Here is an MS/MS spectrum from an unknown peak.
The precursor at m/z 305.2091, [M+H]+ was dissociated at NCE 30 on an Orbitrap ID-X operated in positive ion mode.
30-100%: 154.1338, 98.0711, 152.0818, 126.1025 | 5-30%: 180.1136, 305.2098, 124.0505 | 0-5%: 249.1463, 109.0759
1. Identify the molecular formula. C15H24N6O
2. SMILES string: CCC(C)n1nc(NC(=O)Nc2c(C)nn(C)c2C)cc1C
